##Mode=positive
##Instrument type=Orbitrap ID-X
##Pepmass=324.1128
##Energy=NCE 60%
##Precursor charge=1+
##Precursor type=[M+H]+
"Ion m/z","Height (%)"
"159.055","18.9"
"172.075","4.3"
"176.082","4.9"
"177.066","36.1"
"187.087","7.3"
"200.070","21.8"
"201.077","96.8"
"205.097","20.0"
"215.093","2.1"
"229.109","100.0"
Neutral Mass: 323.1052
Fragments: 229.109 C12H13N4O+, 201.077 C10H9N4O+, 187.087 C11H11N2O+, 176.082 C9H10N3O+, 159.055 C9H7N2O+
Formula: C13H17N5O3S
Smiles: CCOc1ccc2nc(NC(N)=NS(C)(=O)=O)nc(C)c2c1
